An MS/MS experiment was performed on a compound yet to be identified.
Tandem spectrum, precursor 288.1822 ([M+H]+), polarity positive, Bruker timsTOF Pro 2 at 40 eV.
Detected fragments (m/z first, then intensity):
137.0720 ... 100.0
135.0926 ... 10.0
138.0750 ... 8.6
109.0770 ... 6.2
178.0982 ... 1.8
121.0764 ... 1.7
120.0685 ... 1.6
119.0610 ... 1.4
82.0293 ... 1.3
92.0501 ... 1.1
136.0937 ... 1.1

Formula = C15H21N5O
Smiles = c1cn2c(n1)CC(CNC(=O)c1cn(C)nc1CC)CC2
